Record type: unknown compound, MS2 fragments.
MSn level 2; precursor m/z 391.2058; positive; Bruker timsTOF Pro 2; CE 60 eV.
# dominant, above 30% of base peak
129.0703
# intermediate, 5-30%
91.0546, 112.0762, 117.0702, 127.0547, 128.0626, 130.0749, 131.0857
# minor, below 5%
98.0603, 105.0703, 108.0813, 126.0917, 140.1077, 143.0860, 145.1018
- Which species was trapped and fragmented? [M+H]+
- Neutral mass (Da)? 390.1977
- Key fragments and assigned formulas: 131.0857 C10H11+, 129.0703 C10H9+, 128.0626 C10H8+, 127.0547 C10H7+, 112.0762 C6H10NO+
- Diagnostic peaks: 91.0546 = benzyl/tropylium
- From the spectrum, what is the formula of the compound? C21H30N2O3S
- Degree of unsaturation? 8
- Can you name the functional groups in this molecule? amide, benzene ring, morpholine
- Which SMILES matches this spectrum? C12(CCS(=O)(=NC)CC1)CN(C(=O)CC1CCc3ccccc3C1)CCO2
